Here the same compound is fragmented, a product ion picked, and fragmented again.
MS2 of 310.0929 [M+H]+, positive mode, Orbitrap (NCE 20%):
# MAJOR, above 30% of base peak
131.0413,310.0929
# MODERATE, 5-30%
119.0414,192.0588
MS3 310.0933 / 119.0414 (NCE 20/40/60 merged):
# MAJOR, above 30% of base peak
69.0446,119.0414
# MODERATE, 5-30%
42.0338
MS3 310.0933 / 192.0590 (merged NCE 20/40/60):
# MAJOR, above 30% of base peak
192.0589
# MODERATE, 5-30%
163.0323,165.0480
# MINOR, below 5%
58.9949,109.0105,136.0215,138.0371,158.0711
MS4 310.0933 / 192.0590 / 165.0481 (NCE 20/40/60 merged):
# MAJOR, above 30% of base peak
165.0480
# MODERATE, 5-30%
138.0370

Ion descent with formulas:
C13H14F2N5S+, minus C9H9N3S gives C4H5F2N2+
C13H14F2N5S+, minus C4H4F2N2 gives C9H10N3S+, minus CHN gives C8H9N2S+
1. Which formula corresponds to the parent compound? C13H13F2N5S
2. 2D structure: Cc1sc2ncnc(NCc3nccn3C(F)F)c2c1C
